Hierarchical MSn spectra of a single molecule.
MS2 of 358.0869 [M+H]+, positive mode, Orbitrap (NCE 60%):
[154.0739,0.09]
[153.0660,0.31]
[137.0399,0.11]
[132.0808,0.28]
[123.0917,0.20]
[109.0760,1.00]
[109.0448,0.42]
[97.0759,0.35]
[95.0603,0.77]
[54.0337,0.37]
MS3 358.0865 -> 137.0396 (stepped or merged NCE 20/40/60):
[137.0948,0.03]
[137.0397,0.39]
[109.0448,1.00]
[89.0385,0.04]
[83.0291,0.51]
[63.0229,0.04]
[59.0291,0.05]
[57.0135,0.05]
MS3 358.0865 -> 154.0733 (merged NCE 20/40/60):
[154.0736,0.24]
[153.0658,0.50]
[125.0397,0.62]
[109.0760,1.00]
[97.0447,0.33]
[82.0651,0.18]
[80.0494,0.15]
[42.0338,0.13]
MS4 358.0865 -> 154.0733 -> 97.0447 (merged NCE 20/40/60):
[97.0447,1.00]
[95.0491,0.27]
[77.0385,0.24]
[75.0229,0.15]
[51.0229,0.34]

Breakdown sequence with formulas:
C14H17FN3O5S+ -(C6H11N3O4S)-> C8H6FO+
formula	C14H16FN3O5S
smiles	Cc1cnn(C)c1S(=O)(=O)NCC(Oc1ccc(F)cc1)C(=O)O
